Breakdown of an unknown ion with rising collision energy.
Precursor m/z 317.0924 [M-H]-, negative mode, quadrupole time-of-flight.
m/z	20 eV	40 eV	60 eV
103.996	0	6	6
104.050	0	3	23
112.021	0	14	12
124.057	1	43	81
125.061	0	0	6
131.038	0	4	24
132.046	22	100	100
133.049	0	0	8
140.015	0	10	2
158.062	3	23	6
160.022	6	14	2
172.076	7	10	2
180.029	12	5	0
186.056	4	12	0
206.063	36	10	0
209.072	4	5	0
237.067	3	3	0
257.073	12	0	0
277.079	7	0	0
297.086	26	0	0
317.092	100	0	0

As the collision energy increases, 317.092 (C14H13F4N2O2-) gives way to 132.046 (C8H6NO-) as the dominant ion.
fragments	297.086 C14H12F3N2O2-, 257.073 C14H10FN2O2-, 206.063 C11H9FNO2-, 186.056 C11H8NO2-, 180.029 C6H5F3NO2-, 160.022 C6H4F2NO2-, 158.062 C7H9FNO2-, 132.046 C8H6NO-
formula	C14H14F4N2O2
smiles	Cc1ccc(F)c(NC(=O)C2CC(=O)N(CC(F)(F)F)C2)c1
